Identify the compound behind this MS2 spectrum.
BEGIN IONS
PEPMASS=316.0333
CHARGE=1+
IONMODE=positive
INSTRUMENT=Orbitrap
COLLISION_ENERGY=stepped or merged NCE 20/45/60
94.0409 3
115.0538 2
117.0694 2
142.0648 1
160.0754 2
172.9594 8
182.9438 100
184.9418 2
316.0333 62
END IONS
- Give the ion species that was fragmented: [M+H]+
- Determine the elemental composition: C16H14BrNO
- SMILES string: O=C(c1ccc(Br)cc1)N1CCc2ccccc2C1
